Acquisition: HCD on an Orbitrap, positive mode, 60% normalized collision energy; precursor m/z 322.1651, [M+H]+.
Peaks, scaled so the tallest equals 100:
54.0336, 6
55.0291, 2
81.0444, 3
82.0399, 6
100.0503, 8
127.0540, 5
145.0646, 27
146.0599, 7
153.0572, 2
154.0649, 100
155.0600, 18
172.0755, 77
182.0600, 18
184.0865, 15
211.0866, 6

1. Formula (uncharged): C18H19N5O
2. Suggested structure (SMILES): CC(C)n1ncnc1CNC(=O)c1cncc(-c2ccccc2)c1
